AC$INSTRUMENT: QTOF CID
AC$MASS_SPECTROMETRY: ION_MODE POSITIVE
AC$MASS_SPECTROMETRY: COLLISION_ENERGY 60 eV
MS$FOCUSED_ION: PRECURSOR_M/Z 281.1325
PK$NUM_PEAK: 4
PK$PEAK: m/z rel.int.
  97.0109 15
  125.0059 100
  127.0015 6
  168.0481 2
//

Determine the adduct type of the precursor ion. [M+H]+. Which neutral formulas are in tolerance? C11H21FN2O3S (-1.7 ppm), C14H20N2O2S (+2.4 ppm), C9H15F3N6O (-2.6 ppm), C16H21ClO2 (+7.9 ppm), C15H21O3P (+8.5 ppm); 23 CHNOPSFCl formulas within 10 ppm. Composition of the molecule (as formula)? C14H20N2O2S. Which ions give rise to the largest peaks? 125.0059 C6H5OS+; 97.0109 C5H5S+. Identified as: 3-methyl-4-(5-methylthiophene-2-carbonyl)-3-propylpiperazin-2-one. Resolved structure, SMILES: CCCC1(C)C(=O)NCCN1C(=O)c1ccc(C)s1.
